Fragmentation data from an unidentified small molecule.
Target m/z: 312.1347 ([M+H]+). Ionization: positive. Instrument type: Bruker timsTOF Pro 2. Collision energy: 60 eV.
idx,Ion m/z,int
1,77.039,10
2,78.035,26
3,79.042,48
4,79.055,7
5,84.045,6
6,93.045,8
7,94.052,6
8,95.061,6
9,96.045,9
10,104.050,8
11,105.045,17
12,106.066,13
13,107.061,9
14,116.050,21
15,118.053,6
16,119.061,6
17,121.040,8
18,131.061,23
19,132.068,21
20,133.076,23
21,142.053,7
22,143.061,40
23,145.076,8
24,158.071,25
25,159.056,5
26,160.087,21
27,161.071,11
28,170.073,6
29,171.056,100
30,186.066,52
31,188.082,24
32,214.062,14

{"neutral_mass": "311.1270", "formula": "C17H17N3O3", "rdbe": "11", "smiles": "O=C(Nc1ccc(Oc2cccnc2)nc1)C1C2CCCOC21", "name": "rac-(1R,6R,7R)-N-[6-(pyridin-3-yloxy)pyridin-3-yl]-2-oxabicyclo[4.1.0]heptane-7-carboxamide"}
